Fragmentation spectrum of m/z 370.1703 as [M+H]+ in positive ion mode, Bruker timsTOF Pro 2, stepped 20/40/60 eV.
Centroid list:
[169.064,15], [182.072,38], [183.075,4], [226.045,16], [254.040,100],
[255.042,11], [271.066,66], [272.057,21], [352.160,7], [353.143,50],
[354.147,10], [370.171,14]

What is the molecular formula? C19H23N5OS. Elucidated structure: CCC(N)(CC)CNC(=O)c1csc(-c2cnn(-c3ccccc3)c2)n1.
